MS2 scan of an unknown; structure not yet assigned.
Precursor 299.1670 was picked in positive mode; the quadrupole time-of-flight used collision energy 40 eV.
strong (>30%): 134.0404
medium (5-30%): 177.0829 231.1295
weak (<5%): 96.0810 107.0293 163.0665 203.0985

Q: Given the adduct [M+H]+, what is the neutral mass? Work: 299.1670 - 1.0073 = 298.1597 Da.
Elemental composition C17H19FN4 (+1.2 ppm, RDBE 10), picked from 24 formulas within 10 ppm.
Interpretation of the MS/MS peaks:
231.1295 C14H16FN2+, loss of C3H4N2
203.0985 C12H12FN2+, loss of C5H8N2
177.0829 C10H10FN2+, loss of C7H10N2
134.0404 C8H5FN+, loss of C9H15N3
Bond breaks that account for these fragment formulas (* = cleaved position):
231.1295 *CC1CCCCN1Cc1ccc(F)cc1C#N
203.0985 *CCCCN(*)Cc1ccc(F)cc1C#N
177.0829 *CCN(*)Cc1ccc(F)cc1C#N
134.0404 *Cc1ccc(F)cc1C#N
The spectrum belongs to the C17H19FN4 compound N#Cc1cc(F)ccc1CN1CCCCC1Cn1cccn1.
